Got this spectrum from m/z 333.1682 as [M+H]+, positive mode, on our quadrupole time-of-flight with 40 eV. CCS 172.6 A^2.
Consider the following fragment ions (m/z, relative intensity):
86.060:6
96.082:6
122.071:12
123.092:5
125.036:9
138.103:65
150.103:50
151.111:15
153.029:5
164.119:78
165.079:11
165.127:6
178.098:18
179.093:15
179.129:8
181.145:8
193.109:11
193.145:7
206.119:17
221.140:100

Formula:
C15H20N6O3
How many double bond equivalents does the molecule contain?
9
Detected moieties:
amide
Annotation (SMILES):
CC(NC(=O)Cn1[nH]c(=O)ccc1=O)c1nnc2n1CCCCC2
